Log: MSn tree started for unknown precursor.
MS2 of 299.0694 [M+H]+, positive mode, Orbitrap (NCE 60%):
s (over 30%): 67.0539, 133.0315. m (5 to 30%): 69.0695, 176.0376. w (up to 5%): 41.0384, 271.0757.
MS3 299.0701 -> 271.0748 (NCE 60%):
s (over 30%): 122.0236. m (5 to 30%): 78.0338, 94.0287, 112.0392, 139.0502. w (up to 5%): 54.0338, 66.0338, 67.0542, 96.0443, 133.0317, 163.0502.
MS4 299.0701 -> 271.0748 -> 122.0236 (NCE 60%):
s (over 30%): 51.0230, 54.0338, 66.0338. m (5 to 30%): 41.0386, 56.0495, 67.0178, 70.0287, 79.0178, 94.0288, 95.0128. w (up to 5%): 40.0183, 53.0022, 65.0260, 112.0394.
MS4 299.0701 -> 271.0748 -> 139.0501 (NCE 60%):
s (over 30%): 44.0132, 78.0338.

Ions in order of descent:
C12H15N2O5S+ -(CO)-> C11H15N2O4S+ -(C5H11NO2S)-> C6H4NO2+
C12H15N2O5S+ -(CO)-> C11H15N2O4S+ -(C5H8O2S)-> C6H7N2O2+
1. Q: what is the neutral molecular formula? C12H14N2O5S
2. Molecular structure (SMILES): O=C(NC1CCCS(=O)(=O)C1)c1ccc(C(=O)O)nc1
